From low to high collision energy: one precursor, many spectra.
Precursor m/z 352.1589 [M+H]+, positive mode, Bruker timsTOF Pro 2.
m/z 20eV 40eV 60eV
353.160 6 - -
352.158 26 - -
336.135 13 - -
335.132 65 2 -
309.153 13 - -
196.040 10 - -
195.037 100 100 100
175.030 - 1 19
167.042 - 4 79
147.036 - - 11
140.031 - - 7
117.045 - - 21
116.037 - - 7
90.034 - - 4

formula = C16H19F2N5O2
smiles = NC(=O)N1CCCC(CNC(=O)c2ccc3[nH]c(C(F)F)nc3c2)C1
